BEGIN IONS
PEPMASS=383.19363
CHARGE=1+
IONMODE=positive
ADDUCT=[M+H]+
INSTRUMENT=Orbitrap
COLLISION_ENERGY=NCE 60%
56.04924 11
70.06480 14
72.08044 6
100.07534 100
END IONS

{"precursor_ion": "C18H23N8O2+", "formula": "C18H22N8O2", "rdbe": "12", "smiles": "O=C(CN1CCOCC1)N1CCN(c2nc3ccccc3n3nnnc23)CC1"}
